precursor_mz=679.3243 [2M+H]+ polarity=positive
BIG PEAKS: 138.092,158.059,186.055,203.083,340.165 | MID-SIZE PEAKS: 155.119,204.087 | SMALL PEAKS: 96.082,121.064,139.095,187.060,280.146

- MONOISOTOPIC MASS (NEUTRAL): 339.1583
- Which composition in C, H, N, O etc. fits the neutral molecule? C19H21N3O3
- Exercise: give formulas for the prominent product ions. 340.165 C19H22N3O3+; 203.083 C11H11N2O2+; 186.055 C11H8NO2+; 158.059 C10H8NO+; 155.119 C8H15N2O+; 138.092 C8H12NO+; 121.064 C8H9O+; 96.082 C6H10N+
- Can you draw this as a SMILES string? O=C1CC2(NC(=O)Cc3cc4ccccc4c(=O)[nH]3)CCCCC2N1
- MS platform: Bruker timsTOF Pro 2
- CE: 60 eV
- CCS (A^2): 244.1
